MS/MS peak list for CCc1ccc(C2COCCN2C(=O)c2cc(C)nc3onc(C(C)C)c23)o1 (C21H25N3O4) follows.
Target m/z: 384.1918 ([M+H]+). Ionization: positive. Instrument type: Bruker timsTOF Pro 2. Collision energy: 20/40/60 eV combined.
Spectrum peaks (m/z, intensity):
105.045/98 (C6H5N2+)
121.065/173 (C8H9O+)
124.076/78 (C7H10NO+)
133.040/175 (C7H5N2O+)
135.056/159 (C7H7N2O+)
160.051/127 (C8H6N3O+)
161.035/277 (C8H5N2O2+)
166.123/157 (C10H16NO+)
177.059/122
204.077/1000 (C10H10N3O2+)
246.088/66 (C12H12N3O3+)
246.124/101 (C13H16N3O2+)
247.130/64
257.093/64 (C14H13N2O3+)
342.145/57 (C18H20N3O4+)
384.192/111 (C21H26N3O4+)
